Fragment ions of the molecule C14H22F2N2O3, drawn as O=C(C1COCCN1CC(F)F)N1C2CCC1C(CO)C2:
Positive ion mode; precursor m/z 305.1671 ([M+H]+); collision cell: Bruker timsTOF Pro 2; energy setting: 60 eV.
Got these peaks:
{74.041, 13%} (C3H5FN+),{85.053, 5%} (C4H7NO+),{92.031, 25%} (C3H4F2N+),{93.071, 2%},{94.047, 48%} (C3H6F2N+),{106.047, 3%} (C4H6F2N+),{112.057, 2%},{120.063, 67%} (C5H8F2N+),{122.078, 64%} (C5H10F2N+),{128.108, 3%} (C7H14NO+),{132.063, 8%} (C6H8F2N+),{150.073, 100%} (C6H10F2NO+)
CCS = 162.6
